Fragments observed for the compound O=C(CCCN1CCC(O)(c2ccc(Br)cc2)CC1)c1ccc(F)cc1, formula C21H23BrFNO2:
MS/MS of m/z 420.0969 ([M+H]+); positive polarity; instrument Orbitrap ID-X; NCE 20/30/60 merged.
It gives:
#1 mz 113.039 intensity 3
#2 mz 123.024 intensity 100 C7H4FO+
#3 mz 165.071 intensity 91 C10H10FO+
#4 mz 402.087 intensity 3 C21H22BrFNO+
#5 mz 420.097 intensity 18 C21H24BrFNO2+
